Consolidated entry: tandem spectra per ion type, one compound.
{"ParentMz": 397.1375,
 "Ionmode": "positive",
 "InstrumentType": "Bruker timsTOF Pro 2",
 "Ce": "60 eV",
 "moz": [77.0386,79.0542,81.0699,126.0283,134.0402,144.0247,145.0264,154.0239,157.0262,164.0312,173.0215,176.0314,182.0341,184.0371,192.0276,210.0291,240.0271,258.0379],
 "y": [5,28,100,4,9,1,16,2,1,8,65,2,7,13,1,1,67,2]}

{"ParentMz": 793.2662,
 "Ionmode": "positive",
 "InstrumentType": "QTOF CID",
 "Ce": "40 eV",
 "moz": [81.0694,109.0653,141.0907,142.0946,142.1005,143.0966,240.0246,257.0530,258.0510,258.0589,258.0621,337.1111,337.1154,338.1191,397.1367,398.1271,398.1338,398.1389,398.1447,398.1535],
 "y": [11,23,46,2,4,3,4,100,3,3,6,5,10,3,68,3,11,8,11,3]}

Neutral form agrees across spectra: 396.1302 from 397.1375 as [M+H]+; 396.1295 from 793.2662 as [2M+H]+.
Question: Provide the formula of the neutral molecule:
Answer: C19H19F3N2O4
Question: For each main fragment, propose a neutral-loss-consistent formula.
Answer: from the [2M+H]+ precursor, 397.1367 C19H20F3N2O4+, 257.0530 C11H8F3N2O2+, 141.0907 C8H13O2+, 109.0653 C7H9O+, 81.0694 C6H9+
Question: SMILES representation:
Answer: COC(=O)C1CCC(NC(=O)c2cc(-c3ccccc3C(F)(F)F)on2)CC1
